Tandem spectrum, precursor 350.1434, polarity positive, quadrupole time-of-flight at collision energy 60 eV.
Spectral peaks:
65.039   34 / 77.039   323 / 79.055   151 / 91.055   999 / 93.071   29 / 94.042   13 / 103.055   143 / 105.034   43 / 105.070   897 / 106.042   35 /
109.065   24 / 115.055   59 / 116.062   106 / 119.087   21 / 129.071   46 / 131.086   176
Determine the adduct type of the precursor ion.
[M+H]+
Give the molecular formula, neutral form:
C18H23NO4S
Enter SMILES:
COc1ccc(C)cc1S(=O)(=O)NC(CO)Cc1ccccc1C
Compound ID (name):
N-[1-hydroxy-3-(2-methylphenyl)propan-2-yl]-2-methoxy-5-methylbenzene-1-sulfonamide
